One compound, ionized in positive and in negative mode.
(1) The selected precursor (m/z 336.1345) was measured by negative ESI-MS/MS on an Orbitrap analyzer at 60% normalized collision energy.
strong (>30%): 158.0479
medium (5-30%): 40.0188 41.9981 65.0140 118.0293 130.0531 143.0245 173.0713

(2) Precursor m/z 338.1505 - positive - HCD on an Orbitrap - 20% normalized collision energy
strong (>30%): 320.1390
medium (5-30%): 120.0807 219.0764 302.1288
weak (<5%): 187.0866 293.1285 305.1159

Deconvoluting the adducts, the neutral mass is 337.1418 from 336.1345 as [M-H]-; 337.1432 from 338.1505 as [M+H]+.
Question: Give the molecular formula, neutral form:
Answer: C19H19N3O3
Question: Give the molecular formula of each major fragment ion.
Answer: from the [M+H]+ precursor, 320.1390 C19H18N3O2+, 305.1159 C18H15N3O2+, 302.1288 C19H16N3O+, 120.0807 C8H10N+
Question: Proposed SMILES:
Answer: c1(OC)cccc(-c2cc(C(=O)Nc3cc(CO)ccc3C)[nH]n2)c1
